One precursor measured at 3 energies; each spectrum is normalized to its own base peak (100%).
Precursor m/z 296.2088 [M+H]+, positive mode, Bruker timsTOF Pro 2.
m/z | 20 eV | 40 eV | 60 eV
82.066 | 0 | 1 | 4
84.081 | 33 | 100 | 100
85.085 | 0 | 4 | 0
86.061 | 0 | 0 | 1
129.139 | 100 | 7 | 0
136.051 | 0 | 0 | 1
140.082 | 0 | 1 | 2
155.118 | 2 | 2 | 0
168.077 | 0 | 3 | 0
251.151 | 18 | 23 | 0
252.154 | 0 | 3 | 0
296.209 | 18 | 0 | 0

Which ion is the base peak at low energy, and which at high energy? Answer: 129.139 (C7H17N2+) and 84.081 (C5H10N+), respectively.
{"fragments": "251.151 C12H19N4O2+; 129.139 C7H17N2+; 84.081 C5H10N+", "formula": "C14H25N5O2", "smiles": "COCCn1cc(NC(=O)N2CCCC2CN(C)C)cn1"}
